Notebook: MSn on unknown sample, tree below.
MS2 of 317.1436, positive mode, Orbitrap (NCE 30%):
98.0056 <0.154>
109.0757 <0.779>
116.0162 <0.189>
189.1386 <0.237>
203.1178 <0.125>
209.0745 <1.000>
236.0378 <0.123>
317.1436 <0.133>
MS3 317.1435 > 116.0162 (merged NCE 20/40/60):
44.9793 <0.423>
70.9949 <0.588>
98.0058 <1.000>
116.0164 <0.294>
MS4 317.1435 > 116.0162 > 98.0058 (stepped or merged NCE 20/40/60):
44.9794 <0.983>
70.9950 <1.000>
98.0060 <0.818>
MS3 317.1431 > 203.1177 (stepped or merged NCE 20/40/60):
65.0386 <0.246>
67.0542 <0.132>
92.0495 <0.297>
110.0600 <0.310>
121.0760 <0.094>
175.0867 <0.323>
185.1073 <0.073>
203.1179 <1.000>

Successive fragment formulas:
C16H21N4OS+ -(C4H6N2S)-> C12H15N2O+
Determine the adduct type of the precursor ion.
[M+H]+
Q: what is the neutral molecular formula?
C16H20N4OS
Elucidated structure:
Cc1cccc(NC(=O)C2CCCN(Cc3cscn3)C2)n1
